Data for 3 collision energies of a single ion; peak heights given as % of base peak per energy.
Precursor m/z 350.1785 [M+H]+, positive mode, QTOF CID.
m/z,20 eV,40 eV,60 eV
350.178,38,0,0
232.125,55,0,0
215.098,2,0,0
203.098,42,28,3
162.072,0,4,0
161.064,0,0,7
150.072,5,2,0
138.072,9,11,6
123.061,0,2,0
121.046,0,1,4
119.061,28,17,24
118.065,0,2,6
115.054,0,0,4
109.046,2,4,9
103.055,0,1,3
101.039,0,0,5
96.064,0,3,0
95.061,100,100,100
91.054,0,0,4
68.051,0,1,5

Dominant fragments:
232.125 C13H15FN3+; 203.098 C12H12FN2+; 138.072 C8H9FN+; 119.061 C7H7N2+; 95.061 C5H7N2+
Which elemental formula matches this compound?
C20H20FN5
What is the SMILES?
Cc1n[nH]cc1CNC(Cn1cnc2ccccc21)c1ccc(F)cc1
